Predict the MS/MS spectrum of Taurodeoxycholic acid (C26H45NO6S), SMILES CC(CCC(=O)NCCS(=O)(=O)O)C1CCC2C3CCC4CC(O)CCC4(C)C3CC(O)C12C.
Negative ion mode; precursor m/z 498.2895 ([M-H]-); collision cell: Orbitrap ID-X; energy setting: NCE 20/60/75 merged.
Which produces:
498.2876;100.0% 79.9568;44.3% 124.0068;22.5% 106.9802;22.2% 80.9646;14.7%.
